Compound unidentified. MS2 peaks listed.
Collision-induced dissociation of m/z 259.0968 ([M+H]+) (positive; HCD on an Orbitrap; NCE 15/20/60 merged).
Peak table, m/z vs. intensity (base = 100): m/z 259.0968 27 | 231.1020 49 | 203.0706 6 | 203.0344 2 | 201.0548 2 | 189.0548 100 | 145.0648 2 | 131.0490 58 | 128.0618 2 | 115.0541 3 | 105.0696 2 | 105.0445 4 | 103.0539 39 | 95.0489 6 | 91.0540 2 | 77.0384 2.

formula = C15H14O4
np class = Shikimates and Phenylpropanoids; Coumarins; Simple coumarins
smiles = COc1ccc2ccc(=O)oc2c1C(C=O)=C(C)C
name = Murralongin
reported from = Murraya paniculata, Murraya gleniei, Phebalium filifolium, Leionema ralstonii and others
